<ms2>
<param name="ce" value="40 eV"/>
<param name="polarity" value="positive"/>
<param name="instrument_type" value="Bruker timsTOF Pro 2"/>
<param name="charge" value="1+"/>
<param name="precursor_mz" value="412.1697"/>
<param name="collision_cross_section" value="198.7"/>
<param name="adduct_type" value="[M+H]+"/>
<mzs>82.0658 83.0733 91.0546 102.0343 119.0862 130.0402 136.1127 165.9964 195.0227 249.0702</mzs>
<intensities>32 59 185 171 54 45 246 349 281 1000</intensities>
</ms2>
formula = C22H25N3O3S
smiles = c1cc(S(=O)(=O)N2CCC(C(=O)NCCCc3ccccc3)CC2)ccc1C#N
name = 1-(4-cyanobenzenesulfonyl)-N-(3-phenylpropyl)piperidine-4-carboxamide
